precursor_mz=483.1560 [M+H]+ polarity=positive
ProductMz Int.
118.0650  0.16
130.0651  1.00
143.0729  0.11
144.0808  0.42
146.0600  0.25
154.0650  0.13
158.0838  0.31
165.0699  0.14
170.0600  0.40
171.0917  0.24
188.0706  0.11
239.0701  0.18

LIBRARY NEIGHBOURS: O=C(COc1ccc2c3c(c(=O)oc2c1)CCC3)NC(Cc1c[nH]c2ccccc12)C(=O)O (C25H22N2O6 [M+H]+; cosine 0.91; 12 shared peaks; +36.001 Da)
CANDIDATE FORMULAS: C29H26N2OS2 (+0.1 ppm), C18H26ClF3N6O2S (+1.8 ppm), C28H22N2O6 (+1.9 ppm); 193 CHNOPSFCl formulas within 5 ppm
FORMULA: C28H22N2O6
SMILES: O=C(COc1ccc2c(-c3ccccc3)cc(=O)oc2c1)NC(Cc1c[nH]c2ccccc12)C(=O)O
INSTRUMENT: Orbitrap ID-X
COLLISION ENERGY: 60% (normalized)
